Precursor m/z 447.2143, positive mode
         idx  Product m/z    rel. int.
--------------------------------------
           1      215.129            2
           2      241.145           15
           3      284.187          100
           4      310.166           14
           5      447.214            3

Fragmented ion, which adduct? [M+H]+
Computed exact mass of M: 446.2066
What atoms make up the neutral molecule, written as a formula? C24H26N6O3
Which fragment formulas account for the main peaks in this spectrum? 310.166 C17H20N5O+, 284.187 C16H22N5+, 241.145 C14H17N4+
SMILES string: N(C(=O)N1CCN(c2cc(C)nc(Nc3ccc(C)cc3)n2)CC1)c1ccc2c(c1)OCO2
Compound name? N-(2H-1,3-BENZODIOXOL-5-YL)-4-{6-METHYL-2-[(4-METHYLPHENYL)AMINO]PYRIMIDIN-4-YL}PIPERAZINE-1-CARBOXAMIDE
Which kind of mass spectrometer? Orbitrap ID-X
Which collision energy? 45% (normalized)
